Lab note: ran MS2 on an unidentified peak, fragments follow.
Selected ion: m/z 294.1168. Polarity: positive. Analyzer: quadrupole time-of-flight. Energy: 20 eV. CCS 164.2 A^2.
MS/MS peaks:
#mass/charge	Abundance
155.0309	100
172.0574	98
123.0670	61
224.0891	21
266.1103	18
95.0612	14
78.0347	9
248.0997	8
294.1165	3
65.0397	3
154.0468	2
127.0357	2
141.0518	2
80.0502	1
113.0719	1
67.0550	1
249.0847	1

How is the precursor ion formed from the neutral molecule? [M+H]+. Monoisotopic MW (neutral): 293.1088. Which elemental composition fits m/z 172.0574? C8H8F2NO+. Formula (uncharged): C13H13F2N5O. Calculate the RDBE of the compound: 9. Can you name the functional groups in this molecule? amide, benzene ring, aryl fluoride. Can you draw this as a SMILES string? C1CC1C(NC(=O)c1cc(F)c(C)cc1F)c1nn[nH]n1.
